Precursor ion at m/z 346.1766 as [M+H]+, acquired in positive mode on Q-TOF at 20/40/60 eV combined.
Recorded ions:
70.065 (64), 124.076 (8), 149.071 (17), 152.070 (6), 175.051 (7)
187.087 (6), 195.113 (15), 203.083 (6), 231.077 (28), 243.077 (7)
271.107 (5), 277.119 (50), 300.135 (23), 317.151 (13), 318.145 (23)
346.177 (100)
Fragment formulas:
277.119 C14H17N2O4+, 231.077 C12H11N2O3+, 70.065 C4H8N+
Name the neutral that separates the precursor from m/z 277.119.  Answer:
C4H7N
Provide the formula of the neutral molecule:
C18H23N3O4
Rings/DBs:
9
Write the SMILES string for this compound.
CCOC(=O)Nc1cccc(NC(=O)C2CC(=O)N(C3CC3)C2)c1C
Which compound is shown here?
ethyl N-[3-(1-cyclopropyl-5-oxopyrrolidine-3-amido)-2-methylphenyl]carbamate
